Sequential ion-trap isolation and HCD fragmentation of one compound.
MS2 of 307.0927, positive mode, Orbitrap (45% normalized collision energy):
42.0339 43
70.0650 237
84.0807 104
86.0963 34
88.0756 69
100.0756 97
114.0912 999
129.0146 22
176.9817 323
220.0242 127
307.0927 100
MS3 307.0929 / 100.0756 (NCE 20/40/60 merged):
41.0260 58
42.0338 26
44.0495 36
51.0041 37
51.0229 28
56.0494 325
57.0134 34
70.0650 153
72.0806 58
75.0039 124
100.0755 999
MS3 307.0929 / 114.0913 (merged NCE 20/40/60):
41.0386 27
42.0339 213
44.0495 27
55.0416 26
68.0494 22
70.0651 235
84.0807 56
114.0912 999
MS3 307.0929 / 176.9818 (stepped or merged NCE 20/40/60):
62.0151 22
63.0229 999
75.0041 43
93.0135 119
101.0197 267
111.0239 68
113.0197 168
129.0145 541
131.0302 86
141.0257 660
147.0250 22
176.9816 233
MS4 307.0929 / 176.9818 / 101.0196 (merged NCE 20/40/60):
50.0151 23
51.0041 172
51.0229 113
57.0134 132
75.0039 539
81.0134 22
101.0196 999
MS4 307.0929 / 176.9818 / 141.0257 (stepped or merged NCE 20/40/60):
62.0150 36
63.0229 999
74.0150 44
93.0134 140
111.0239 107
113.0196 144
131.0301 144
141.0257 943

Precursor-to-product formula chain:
C12H17F2N2O3S+, minus C7H7F2NO2S gives C5H10NO+
C12H17F2N2O3S+, minus C6H5F2NO2S gives C6H12NO+
C12H17F2N2O3S+, minus C6H14N2O gives C6H3F2O2S+
Precursor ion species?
[M+H]+
MolecularFormula:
C12H16F2N2O3S
Assigned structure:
O=S(=O)(NCCN1CCOCC1)c1c(F)cccc1F
